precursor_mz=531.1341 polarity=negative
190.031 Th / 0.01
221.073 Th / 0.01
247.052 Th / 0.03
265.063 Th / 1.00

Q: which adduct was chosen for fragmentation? [2M-H]-
What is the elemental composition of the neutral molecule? C12H11FN2O4
Formula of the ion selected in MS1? C24H21F2N4O8-
Q: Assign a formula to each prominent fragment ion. 265.063 C12H10FN2O4-
What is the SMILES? O=C(O)CNC(=O)C1CC(=O)Nc2cc(F)ccc21
MS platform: Bruker timsTOF Pro 2
Collision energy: 20 eV
Collision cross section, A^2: 206.8
